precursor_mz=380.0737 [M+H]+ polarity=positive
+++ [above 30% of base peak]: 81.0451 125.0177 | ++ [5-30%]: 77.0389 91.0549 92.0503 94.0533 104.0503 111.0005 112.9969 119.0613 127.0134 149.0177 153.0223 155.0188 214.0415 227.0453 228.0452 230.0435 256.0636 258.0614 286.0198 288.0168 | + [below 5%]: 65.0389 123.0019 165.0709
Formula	C19H14ClN5S
Fragments	286.0198 C14H9ClN3S+, 256.0636 C14H11ClN3+, 123.0019 C5H3N2S+, 94.0533 C5H6N2+, 81.0451 C4H5N2+, 77.0389 C6H5+
Rdbe	15
Groups	thioether; benzene ring; pyrimidine; aryl chloride
Smiles	Clc1ccc(-c2nnc(SCc3ncccn3)n2-c2ccccc2)cc1
Instrument	Bruker timsTOF Pro 2
Collision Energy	60 eV
Ccs	187.6
